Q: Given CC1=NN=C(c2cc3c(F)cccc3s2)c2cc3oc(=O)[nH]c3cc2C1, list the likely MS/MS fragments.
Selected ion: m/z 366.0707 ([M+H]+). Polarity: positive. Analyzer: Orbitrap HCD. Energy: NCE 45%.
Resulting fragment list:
**+++ (30-100%)** 156.0444 173.0348 199.0504
**++ (5-30%)** 128.0494 141.0170 146.0601 166.0124 171.0555 189.0661 214.0614 254.0436 269.0542 282.0392 283.0471 325.0446 333.0911 349.0440 350.0406 351.0473 366.0711
